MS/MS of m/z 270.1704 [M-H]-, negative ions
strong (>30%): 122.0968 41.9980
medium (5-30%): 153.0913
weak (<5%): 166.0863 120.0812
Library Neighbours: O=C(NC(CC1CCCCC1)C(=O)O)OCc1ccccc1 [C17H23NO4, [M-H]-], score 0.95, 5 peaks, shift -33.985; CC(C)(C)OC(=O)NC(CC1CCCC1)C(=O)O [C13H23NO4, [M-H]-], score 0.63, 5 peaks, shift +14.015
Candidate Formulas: C15H26FNS (+2.5 ppm), C14H25NO4 (-2.5 ppm), C7H22FN7O3 (+3.2 ppm)
Formula: C14H25NO4
Name: Boc-dl-cha-oh
Smiles: C1CCCCC1CC(NC(=O)OC(C)(C)C)C(=O)O
Instrument: Orbitrap ID-X
Collision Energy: 60% (normalized)
